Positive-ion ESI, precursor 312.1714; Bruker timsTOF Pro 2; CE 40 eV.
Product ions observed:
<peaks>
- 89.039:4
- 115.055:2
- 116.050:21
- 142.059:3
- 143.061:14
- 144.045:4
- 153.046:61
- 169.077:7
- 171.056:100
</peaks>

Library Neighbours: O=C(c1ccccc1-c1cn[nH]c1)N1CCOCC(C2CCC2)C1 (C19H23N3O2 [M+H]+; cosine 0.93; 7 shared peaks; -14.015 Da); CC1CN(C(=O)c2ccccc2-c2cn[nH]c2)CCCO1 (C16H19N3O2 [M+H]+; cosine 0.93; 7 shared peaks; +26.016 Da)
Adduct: [M+H]+
Neutral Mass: 311.1634
Formula: C18H21N3O2
Fragments: 171.056 C10H7N2O+; 153.046 C10H5N2+; 144.045 C9H6NO+; 143.061 C9H7N2+; 116.050 C8H6N+; 89.039 C7H5+
Smiles: [nH]1cc(-c2ccccc2C(=O)N2CC(C)OC(C3CC3)C2)cn1
